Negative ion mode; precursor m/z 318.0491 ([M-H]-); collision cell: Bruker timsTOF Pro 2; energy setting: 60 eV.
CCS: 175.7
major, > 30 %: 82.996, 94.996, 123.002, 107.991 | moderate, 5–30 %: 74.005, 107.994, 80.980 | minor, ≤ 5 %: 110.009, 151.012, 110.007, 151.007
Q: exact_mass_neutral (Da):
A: 319.0562
Q: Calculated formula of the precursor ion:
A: C13H12N5OS2-
Q: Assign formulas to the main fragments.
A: 107.991 C5H2NS-, 94.996 C5H3S-, 82.996 C4H3S-, 80.980 C4HS-
Q: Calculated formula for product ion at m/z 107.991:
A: C5H2NS-
Q: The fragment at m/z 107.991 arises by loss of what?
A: C8H10N4OS
Q: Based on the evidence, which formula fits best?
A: C13H13N5OS2
Q: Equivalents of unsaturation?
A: 10
Q: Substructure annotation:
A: amide, thiophene
Q: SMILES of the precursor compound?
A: CC(NC(=O)Cn1nnc(-c2cccs2)n1)c1cccs1
